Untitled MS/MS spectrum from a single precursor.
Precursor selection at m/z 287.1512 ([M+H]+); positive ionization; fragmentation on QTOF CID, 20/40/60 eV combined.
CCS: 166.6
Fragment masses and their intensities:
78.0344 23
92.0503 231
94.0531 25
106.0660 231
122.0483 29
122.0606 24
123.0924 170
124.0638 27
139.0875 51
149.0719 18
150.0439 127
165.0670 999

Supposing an [M+H]+ ion, M works out to 287.1512 - 1.0073 = 286.1439 Da.
Mass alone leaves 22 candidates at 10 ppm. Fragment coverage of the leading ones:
C12H19FN4O3 -0.7 ppm, 100%
C13H23N2O3P -2.5 ppm, 100%
C15H18N4O2 +3.3 ppm, 100%
C12H22N4O2S -8.5 ppm, 100%
Tie-break: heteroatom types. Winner C15H18N4O2 (+3.3 ppm, RDBE 9); runner-up C12H19FN4O3 needs more element kinds.
Breaking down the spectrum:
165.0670 C8H9N2O2+, loss of C7H10N2
150.0439 C7H6N2O2+, loss of C8H13N2
123.0924 C7H11N2+, loss of C8H8N2O2
106.0660 C7H8N+, loss of C8H11N3O2
92.0503 C6H6N+, loss of C9H13N3O2
Substructure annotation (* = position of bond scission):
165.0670 *C(=O)Nc1nc(C)ccc1OC
123.0924 *NC(C)c1ccccn1
106.0660 *C(C)c1ccccn1
Match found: C15H18N4O2 / COc1ccc(C)nc1NC(=O)NC(C)c1ccccn1
A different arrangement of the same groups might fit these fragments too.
